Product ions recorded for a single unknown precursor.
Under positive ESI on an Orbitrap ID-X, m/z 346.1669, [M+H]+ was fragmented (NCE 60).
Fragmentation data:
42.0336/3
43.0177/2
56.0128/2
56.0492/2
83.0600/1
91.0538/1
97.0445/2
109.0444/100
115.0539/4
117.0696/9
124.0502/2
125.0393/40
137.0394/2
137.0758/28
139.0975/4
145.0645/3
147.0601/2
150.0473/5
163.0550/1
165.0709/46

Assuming [M+H]+, subtracting the adduct gives 346.1669 - 1.0073 = 345.1596 Da for the neutral.
Taking C17H20FN5O2 from the 26 candidates at 5 ppm (-1.4 ppm error, RDBE 10).
Working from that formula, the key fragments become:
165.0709 C10H10FO+, loss of C7H11N5O
145.0645 C10H9O+, loss of C7H12FN5O
139.0975 C6H11N4+, loss of C11H10FNO2
137.0758 C9H10F+, loss of C8H11N5O2
125.0393 C7H6FO+, loss of C10H15N5O
117.0696 C9H9+, loss of C8H12FN5O2
115.0539 C9H7+, loss of C8H14FN5O2
109.0444 C7H6F+, loss of C10H15N5O2; fluorobenzyl
The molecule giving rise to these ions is Cc1nc2n(n1)CCN(C(=O)NC1CCCOc3cc(F)ccc31)C2 (C17H20FN5O2).
